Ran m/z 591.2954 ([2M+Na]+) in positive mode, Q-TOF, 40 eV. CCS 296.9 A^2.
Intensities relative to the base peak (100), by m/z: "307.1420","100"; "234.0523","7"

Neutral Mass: 284.1525
Formula: C17H20N2O2
Fragments: 307.1420 C17H20N2NaO2+; 234.0523 C13H9NNaO2+
Smiles: Cc1[nH]c(=O)c(C(=O)NCC(C)C)cc1-c1ccccc1
